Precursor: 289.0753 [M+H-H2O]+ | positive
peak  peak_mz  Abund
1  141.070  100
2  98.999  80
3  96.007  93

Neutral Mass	306.0771
Candidate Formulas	C8H15ClN8OS (+2.6 ppm), C15H15ClN2O3 (+4.8 ppm), C10H16Cl2N6O (+7.6 ppm), C15H12F2N2O3 (-9.8 ppm), C8H12ClFN8O2 (+9.8 ppm); 68 CHNOPSFCl formulas within 10 ppm
Formula	C15H15ClN2O3
Fragments	141.070 C11H9+; 96.007 C4H2NO2+
Smiles	O=C(c1ccon1)N1CCC(O)(Cc2cccc(Cl)c2)C1
Instrument	Bruker timsTOF Pro 2
Collision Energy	60 eV
Ccs	160.9
